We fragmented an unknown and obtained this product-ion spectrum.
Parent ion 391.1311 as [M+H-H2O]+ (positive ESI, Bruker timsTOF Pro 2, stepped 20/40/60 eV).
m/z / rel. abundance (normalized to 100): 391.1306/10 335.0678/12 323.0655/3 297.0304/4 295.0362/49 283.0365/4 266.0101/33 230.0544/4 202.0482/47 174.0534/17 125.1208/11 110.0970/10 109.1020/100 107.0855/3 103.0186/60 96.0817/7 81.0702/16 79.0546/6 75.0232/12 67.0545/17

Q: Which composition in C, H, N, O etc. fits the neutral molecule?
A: C17H23F3N2O4S
Q: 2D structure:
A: CC(C)C(O)C1(CNS(=O)(=O)c2ccc(C(=O)NCC(F)(F)F)cc2)CC1
